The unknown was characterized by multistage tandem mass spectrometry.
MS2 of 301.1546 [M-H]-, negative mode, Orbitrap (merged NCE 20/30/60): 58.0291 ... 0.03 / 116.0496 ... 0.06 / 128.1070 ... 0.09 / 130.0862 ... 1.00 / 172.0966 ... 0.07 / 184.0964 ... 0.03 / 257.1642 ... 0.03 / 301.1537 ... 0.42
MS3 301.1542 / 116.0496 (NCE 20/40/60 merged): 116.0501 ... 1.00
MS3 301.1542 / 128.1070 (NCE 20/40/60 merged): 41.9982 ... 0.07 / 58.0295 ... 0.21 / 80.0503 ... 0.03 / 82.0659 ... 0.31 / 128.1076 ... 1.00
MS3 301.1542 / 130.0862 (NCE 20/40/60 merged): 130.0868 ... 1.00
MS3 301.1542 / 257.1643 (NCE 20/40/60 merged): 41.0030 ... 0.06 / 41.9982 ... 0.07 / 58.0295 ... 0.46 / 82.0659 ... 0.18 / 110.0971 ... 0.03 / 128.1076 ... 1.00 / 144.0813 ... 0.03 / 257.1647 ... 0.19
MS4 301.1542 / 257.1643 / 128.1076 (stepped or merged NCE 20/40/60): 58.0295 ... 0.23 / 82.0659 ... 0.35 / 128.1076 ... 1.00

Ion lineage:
C17H21N2O3-, minus CO2 gives C16H21N2O-, minus C9H7N gives C7H14NO-
- Which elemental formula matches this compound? C17H22N2O3
- Top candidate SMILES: CCCCC(NC(=O)CCc1c[nH]c2ccccc12)C(=O)O
